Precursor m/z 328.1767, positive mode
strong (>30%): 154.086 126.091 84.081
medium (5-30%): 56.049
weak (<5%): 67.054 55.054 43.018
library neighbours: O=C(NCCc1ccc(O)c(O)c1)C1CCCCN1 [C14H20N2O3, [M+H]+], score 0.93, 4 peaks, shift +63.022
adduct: [M+H]+
candidate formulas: C17H21N5O2 (-0.3 ppm), C14H30FNO2S2 (-2.4 ppm), C11H27Cl2N7 (-3.3 ppm), C12H21F4N5O (+3.7 ppm); 14 CHNOPSFCl formulas within 5 ppm
formula: C17H21N5O2
fragments: 154.086 C8H12NO2+; 126.091 C7H12NO+; 84.081 C5H10N+; 56.049 C3H6N+; 43.018 C2H3O+
diagnostic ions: 84.081 = tetrahydropyridinium (piperidine type)
rdbe: 10
groups: amide, benzene ring, piperidine
smiles: CC(=O)N1CCCCC1C(=O)NCc1cccc(-n2cncn2)c1
instrument: Orbitrap ID-X, MSn scans merged into one pseudo-MS2
collision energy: NCE 15/20/40/60 merged
